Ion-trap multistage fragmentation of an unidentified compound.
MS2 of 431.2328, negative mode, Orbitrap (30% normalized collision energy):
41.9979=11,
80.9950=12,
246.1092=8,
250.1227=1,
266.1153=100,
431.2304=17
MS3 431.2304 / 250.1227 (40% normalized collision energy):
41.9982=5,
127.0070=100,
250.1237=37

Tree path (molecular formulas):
C22H31F4N2O2-, minus C10H15NO2 gives C12H16F4N-
1. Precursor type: [M-H]-
2. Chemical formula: C22H32F4N2O2
3. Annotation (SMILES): CC(NC(=O)C(F)(F)C(F)(F)C(=O)NC(C)C1CC2CCC1C2)C1CC2CCC1C2
